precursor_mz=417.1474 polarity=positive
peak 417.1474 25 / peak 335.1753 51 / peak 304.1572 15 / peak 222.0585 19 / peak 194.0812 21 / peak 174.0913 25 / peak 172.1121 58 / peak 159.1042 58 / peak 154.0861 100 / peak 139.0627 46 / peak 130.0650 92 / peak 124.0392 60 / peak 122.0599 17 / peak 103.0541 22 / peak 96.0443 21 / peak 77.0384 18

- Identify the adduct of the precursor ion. [M+H]+
- what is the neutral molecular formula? C21H24N2O5S
- From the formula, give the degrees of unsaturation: 11
- Structure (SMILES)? CCCn1cc(S(=O)(=O)CC(=O)Nc2ccc(OC)cc2OC)c2ccccc21
- Instrument: Orbitrap ID-X, MSn scans merged into one pseudo-MS2
- Energy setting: stepped or merged NCE 20/30/40/60
